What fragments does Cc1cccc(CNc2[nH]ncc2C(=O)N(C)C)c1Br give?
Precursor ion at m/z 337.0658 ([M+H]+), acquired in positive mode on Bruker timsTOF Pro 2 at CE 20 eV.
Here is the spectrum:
ProductMz|Relative intensity|Ion
292.0082|1000|C12H11BrN3O+
337.0665|756|C14H18BrN4O+
182.9812|275|C8H8Br+
167.0935|179|C7H11N4O+
212.0829|56|C12H10N3O+
122.0361|45|C5H4N3O+
124.0516|25|C5H6N3O+
Collision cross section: 169.0
